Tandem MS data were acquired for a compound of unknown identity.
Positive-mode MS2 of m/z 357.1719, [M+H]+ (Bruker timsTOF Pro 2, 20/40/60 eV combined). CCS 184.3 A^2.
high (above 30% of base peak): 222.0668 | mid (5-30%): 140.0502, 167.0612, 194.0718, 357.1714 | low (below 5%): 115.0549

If [M+H]+ is correct, the neutral compound is 357.1719 - 1.0073 = 356.1646 Da.
Got 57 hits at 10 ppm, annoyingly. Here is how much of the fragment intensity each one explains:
C9H19F3N10O2 +0.5 ppm, 98%
C19H21FN4O2 -0.6 ppm, 100%
C22H20N4O +2.6 ppm, 100%
Parsimony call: C22H20N4O (+2.6 ppm, RDBE 15) beats C19H21FN4O2, which covers the fragments equally but needs more heteroatom kinds.
Assign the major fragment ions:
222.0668 C13H8N3O+, loss of C9H13N
194.0718 C12H8N3+, loss of C10H13NO
Structure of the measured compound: N-methyl-7-phenyl-N-(2-phenylethyl)pyrazolo[1,5-a]pyrimidine-3-carboxamide, C22H20N4O, CN(CCc1ccccc1)C(=O)c1cnn2c(-c3ccccc3)ccnc12.
